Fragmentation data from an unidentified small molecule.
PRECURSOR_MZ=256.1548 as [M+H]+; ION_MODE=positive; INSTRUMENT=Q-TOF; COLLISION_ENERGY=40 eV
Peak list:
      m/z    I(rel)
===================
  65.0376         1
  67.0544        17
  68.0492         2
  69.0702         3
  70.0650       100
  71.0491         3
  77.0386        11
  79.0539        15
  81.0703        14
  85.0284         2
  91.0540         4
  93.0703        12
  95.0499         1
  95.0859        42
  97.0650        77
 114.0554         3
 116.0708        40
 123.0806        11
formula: C13H21NO4
smiles: O=C(O)C1CCCN1C(=O)CCC1CCCOC1
